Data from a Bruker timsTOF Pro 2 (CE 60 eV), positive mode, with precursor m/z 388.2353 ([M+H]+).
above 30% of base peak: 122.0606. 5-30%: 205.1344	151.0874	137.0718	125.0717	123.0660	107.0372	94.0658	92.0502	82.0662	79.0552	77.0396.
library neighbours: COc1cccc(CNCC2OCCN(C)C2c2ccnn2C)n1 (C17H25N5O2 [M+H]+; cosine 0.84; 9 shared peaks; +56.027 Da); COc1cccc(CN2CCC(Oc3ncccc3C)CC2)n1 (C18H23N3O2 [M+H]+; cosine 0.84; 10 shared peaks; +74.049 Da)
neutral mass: 387.2270
formula: C20H29N5O3
precursor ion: C20H30N5O3+
fragments: 151.0874 C8H11N2O+, 137.0718 C7H9N2O+, 122.0606 C7H8NO+
smiles: c1ccc(OC)nc1CN1CCC(N2C(=O)NC3CN(C(C)=O)CCC32)CC1
name: 5-acetyl-1-{1-[(6-methoxypyridin-2-yl)methyl]piperidin-4-yl}-octahydro-1H-imidazo[4,5-c]pyridin-2-one
